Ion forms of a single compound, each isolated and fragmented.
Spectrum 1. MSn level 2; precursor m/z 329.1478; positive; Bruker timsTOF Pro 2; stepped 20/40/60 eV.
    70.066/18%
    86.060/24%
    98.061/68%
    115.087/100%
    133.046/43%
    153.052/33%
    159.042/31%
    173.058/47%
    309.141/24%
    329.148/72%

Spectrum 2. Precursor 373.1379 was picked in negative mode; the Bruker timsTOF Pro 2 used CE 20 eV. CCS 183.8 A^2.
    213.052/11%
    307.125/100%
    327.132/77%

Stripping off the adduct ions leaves 328.1405 from 329.1478 as [M+H]+; 328.1397 from 373.1379 as [M+HCOO]-.
1. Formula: C16H19F3N2O2
2. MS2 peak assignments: from the [M+H]+ precursor, 173.058 C9H8F3+, 159.042 C8H6F3+, 115.087 C5H11N2O+, 98.061 C5H8NO+, 86.060 C4H8NO+
3. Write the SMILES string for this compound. CC(CC(=O)N1CCC(C(N)=O)C1)c1ccc(C(F)(F)F)cc1
4. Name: 1-{3-[4-(trifluoromethyl)phenyl]butanoyl}pyrrolidine-3-carboxamide
